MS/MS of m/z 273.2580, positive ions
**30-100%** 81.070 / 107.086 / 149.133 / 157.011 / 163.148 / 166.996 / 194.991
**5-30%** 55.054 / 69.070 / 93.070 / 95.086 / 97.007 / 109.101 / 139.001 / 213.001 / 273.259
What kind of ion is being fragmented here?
[M+H-2H2O]+
Q: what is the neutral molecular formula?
C20H36O2
Determine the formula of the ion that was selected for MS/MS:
C20H33+
Major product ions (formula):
163.148 C12H19+; 149.133 C11H17+; 107.086 C8H11+
Which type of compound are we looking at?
Lipids and lipid-like molecules > Prenol lipids > Diterpenoids
Record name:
Sclareol
Any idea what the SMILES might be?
C=CC(C)(O)CCC1C(C)(O)CCC2C(C)(C)CCCC21C
Instrument:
Orbitrap ID-X
CE:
merged NCE 20/30/60
